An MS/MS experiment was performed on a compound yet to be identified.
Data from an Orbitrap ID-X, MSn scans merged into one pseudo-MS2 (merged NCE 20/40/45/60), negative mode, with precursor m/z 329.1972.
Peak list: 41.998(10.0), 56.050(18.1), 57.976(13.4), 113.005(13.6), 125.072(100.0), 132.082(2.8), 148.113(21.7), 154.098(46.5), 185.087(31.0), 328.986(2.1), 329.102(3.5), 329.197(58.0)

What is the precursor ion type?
[M-H]-
Molecular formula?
C18H26N4O2
What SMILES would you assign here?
CC(C)(C)c1ccc(NC(=O)N2CC(N3CCNC(=O)C3)C2)cc1
